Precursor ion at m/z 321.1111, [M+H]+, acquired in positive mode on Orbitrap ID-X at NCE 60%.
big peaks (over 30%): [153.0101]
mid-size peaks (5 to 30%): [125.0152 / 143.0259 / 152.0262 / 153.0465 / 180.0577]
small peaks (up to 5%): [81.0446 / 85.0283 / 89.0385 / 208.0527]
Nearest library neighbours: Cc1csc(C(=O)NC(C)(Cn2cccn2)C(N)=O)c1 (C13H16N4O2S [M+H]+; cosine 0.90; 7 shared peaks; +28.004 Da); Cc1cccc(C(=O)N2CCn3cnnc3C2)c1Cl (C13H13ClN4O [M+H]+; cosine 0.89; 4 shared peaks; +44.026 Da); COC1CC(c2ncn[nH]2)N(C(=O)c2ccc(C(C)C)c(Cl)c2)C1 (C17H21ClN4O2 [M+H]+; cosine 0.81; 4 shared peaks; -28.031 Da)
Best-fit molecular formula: C15H17ClN4O2
Best-matching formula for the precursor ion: C15H18ClN4O2+
Peak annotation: 180.0577 C10H11ClN+; 153.0101 C8H6ClO+; 152.0262 C8H7ClN+; 125.0152 C7H6Cl+
Count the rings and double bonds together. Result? 9
Identify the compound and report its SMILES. Cc1cc(C(=O)NC(C)(Cn2cccn2)C(N)=O)ccc1Cl
